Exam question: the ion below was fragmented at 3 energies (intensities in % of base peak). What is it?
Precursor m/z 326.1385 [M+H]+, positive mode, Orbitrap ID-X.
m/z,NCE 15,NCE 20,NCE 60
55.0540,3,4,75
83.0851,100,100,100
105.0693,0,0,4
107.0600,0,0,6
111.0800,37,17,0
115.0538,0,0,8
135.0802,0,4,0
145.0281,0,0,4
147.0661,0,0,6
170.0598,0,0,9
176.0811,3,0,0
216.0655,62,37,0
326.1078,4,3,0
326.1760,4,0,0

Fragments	216.0655 C12H10NO3+, 111.0800 C7H11O+, 83.0851 C6H11+, 55.0540 C4H7+
Formula	C19H19NO4
Smiles	C1CCC(C(=O)OCc2cc(-c3cc4ccccc4o3)on2)CC1
